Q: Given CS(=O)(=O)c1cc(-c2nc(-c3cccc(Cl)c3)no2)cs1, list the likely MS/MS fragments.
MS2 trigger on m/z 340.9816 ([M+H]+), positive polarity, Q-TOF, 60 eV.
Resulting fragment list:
# abundant
81.9877,109.9825,188.9680
# less abundant
68.9797,80.9796
# low abundance
69.9874,84.9749
